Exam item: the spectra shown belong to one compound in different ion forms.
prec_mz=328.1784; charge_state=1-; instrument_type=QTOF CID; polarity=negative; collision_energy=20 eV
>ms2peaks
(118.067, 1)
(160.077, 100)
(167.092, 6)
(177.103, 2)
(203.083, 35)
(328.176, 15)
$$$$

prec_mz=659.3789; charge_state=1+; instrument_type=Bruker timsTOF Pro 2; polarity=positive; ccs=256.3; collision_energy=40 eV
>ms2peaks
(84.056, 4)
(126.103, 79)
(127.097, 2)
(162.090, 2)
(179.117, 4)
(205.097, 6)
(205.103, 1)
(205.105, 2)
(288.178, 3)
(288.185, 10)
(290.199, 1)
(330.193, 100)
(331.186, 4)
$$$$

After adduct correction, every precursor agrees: 329.1857 from 328.1784 as [M-H]-; 329.1858 from 659.3789 as [2M+H]+.
1. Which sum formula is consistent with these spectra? C17H23N5O2
2. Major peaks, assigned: from the [M-H]- precursor, 203.083 C11H11N2O2-, 167.092 C7H11N4O-, 160.077 C10H10NO-
3. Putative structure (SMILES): c1cc(CCNC(=O)Nc2cnn(C(C)C)c2)ccc1NC(C)=O
4. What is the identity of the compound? N-{4-[2-({[1-(propan-2-yl)-1H-pyrazol-4-yl]carbamoyl}amino)ethyl]phenyl}acetamide
